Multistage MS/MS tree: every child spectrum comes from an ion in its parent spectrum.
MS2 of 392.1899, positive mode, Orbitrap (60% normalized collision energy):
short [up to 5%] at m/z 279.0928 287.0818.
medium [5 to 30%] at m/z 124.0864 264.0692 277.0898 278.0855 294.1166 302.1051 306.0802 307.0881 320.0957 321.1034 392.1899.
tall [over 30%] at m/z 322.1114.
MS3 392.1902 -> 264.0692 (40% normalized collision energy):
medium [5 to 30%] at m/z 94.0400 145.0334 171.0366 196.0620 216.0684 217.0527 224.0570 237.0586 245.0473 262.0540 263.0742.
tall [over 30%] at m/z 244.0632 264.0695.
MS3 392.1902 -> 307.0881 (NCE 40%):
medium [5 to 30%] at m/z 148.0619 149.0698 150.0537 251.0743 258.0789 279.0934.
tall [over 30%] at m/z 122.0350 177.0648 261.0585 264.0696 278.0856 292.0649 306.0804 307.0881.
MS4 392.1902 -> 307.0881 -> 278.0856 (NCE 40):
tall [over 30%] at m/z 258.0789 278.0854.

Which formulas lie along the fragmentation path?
C19H24F2N5O2+ -(C8H16O)-> C11H8F2N5O+
- Which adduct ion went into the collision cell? [M+H]+
- Formula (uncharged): C19H23F2N5O2
- What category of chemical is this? Organoheterocyclic compounds > Pteridines and derivatives
- Identify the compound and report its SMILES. CC(C)CCN1c2nc(Nc3cc(F)c(O)c(F)c3)ncc2N(C)C(=O)C1C
- Compound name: BI-D1870
